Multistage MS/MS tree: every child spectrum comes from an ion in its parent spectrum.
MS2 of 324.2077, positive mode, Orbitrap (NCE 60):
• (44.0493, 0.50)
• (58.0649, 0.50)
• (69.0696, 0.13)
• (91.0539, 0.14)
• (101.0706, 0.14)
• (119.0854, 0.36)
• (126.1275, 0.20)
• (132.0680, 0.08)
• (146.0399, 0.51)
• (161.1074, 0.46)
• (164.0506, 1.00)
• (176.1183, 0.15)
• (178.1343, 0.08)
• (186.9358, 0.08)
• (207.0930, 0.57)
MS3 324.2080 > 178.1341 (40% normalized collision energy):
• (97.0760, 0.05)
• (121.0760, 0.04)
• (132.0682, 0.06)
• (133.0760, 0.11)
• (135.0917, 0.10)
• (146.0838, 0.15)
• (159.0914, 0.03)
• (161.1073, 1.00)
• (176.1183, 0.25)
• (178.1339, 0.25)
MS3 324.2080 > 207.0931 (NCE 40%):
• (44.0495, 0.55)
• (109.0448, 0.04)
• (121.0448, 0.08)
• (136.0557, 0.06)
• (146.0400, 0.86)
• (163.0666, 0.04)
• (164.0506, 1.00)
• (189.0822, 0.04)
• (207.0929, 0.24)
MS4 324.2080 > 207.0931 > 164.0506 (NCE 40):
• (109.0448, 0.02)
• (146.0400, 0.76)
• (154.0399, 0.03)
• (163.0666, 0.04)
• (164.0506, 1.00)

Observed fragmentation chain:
C17H27FN3O2+ -(C7H11FO2)-> C10H16N3+
C17H27FN3O2+ -(C6H15NO)-> C11H12FN2O+ -(C2H5N)-> C9H7FNO+
Adduct: [M+H]+
Formula: C17H26FN3O2
Smiles: CN(CCNC(=O)NCC(O)c1cccc(F)c1)C1CCCC1
